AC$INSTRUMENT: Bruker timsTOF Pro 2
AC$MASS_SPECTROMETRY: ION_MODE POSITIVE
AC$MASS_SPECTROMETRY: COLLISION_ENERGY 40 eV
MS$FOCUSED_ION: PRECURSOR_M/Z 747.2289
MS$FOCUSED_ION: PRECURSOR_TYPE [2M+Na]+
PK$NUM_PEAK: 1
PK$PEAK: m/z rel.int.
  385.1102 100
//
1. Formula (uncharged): C14H17F3N4O4
2. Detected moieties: amide, lactam, morpholine, pyrrolidine, trifluoromethyl
3. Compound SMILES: Cc1noc(C2(C(F)(F)F)CCN(C(=O)CN3CCOCC3=O)C2)n1
